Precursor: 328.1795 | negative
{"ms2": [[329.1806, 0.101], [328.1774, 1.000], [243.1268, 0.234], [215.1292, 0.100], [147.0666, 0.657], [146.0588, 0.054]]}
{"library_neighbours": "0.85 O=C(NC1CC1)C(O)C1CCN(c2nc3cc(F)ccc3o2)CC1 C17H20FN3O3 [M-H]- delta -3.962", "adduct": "[M-H]-", "neutral_mass": "329.1852", "candidate_formulas": "C15H28N3O3P (-0.2 ppm), C13H29ClFN3O3 (-4.2 ppm), C17H23N5O2 (+4.9 ppm), C16H27NO6 (+8.9 ppm); 25 CHNOPSFCl formulas within 10 ppm", "formula": "C17H23N5O2", "precursor_ion": "C17H22N5O2-", "smiles": "Cc1nnc(N2CCC(C(O)C(=O)NC3CC3)CC2)c(C#N)c1C", "instrument": "Bruker timsTOF Pro 2", "collision_energy": "stepped 20/40 eV", "ccs": "177.3"}
